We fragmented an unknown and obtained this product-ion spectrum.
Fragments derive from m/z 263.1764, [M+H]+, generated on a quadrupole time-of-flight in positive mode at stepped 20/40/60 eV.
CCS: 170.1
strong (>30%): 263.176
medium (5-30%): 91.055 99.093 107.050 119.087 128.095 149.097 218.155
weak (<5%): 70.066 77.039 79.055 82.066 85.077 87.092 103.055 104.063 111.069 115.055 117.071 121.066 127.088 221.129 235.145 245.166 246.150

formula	C15H22N2O2
smiles	O(CC(=O)N1CCC(N)C1)c1cccc(C(C)C)c1
